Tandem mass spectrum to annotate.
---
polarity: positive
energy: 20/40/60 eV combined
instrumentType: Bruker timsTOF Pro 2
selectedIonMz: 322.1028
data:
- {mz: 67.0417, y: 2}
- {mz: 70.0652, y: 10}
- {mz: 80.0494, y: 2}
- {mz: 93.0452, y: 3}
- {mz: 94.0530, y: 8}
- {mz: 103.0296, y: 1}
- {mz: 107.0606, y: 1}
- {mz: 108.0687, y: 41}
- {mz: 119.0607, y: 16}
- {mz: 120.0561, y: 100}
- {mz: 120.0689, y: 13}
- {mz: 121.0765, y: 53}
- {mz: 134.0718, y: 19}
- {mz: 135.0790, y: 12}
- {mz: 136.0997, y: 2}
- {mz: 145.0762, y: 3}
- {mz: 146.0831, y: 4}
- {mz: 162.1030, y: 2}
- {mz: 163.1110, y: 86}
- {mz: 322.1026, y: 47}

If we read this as [M+H]+, the neutral should be 322.1028 - 1.0073 = 321.0955 Da.
Elemental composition C15H16FN3O2S (+2.5 ppm, RDBE 9), picked from 63 formulas within 10 ppm.
Annotated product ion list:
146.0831 C9H10N2+, loss of C6H7FNO2S
145.0762 C9H9N2+, loss of C6H8FNO2S
134.0718 C7H8N3+, loss of C8H9FO2S
121.0765 C7H9N2+, loss of C8H8FNO2S
120.0561 C6H6N3+, loss of C9H11FO2S
119.0607 C7H7N2+, loss of C8H10FNO2S
108.0687 C6H8N2+, loss of C9H9FNO2S
94.0530 C5H6N2+, loss of C10H11FNO2S
70.0652 C4H8N+, loss of C11H9FN2O2S; pyrrolinium (proline/pyrrolidine immonium)
The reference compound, O=S(=O)(Nc1cccnc1N1CCCC1)c1cccc(F)c1, has the formula C15H16FN3O2S.
